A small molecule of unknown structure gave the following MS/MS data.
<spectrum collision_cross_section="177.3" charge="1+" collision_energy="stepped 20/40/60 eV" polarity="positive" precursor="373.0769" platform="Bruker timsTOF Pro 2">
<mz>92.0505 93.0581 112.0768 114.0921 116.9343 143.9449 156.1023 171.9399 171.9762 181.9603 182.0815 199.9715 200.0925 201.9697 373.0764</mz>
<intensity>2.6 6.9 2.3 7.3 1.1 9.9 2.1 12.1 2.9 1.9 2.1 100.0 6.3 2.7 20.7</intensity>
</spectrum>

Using [M+H]+, the arithmetic 373.0769 - 1.0073 gives 372.0696 Da for M.
Allowing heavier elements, C15H21BrN2O4 fits at +3.1 ppm (RDBE 6).
Interpretation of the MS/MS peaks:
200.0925 C9H14NO4+, loss of C6H8BrN
199.9715 C7H7BrNO+, loss of C8H15NO3
171.9399 C5H3BrNO+, loss of C10H19NO3
143.9449 C4H3BrN+, loss of C11H19NO4
114.0921 C6H12NO+, loss of C9H10BrNO3
93.0581 C6H7N+, loss of C9H15BrNO4
Structure: CCn1cc(Br)cc1C(=O)N(CCC(=O)O)CC1CCCO1 (C15H21BrN2O4).
